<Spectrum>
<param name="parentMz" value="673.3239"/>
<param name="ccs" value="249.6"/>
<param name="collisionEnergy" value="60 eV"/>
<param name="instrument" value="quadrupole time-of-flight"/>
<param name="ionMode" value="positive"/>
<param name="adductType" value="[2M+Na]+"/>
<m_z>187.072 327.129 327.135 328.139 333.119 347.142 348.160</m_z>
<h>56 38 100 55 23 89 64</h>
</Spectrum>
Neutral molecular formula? C20H23NO3. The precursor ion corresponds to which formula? C40H46N2NaO6+.
